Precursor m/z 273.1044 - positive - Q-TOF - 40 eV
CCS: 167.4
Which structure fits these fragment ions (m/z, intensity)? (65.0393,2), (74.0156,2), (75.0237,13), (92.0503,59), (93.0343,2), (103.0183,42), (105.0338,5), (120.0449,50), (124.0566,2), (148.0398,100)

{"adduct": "[M+H]+", "formula": "C15H13FN2O2", "smiles": "Cc1ccc(NC(=O)c2cccc(C(N)=O)c2)cc1F", "name": "N1-(3-fluoro-4-methylphenyl)benzene-1,3-dicarboxamide"}
